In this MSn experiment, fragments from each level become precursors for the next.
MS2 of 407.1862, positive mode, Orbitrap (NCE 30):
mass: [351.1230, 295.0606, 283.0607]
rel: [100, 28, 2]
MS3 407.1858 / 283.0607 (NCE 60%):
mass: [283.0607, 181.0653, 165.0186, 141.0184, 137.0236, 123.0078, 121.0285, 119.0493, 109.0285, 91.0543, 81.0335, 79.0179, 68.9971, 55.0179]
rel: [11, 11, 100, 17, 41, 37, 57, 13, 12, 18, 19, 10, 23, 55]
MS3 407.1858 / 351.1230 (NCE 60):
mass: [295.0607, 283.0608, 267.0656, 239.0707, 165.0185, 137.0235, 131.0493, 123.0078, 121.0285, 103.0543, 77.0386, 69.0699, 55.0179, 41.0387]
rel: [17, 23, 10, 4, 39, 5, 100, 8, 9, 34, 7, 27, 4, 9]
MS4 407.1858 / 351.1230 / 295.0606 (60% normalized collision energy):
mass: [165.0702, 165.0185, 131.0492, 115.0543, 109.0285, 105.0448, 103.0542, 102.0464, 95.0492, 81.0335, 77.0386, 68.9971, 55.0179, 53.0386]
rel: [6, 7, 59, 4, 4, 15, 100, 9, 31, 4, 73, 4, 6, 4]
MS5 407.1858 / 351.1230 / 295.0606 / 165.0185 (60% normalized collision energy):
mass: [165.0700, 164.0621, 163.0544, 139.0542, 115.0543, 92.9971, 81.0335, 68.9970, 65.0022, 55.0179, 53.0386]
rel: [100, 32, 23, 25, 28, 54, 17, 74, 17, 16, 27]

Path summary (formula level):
C25H27O5+, minus C9H16 gives C16H11O5+
C25H27O5+, minus C4H8 gives C21H19O5+, minus C4H8 gives C17H11O5+
adduct: [M+H]+
formula: C25H26O5
class: Phenylpropanoids and polyketides > Isoflavonoids > Isoflav-2-enes
name: isolupalbigenin
smiles: CC(C)=CCc1cc(-c2coc3c(CC=C(C)C)c(O)cc(O)c3c2=O)ccc1O
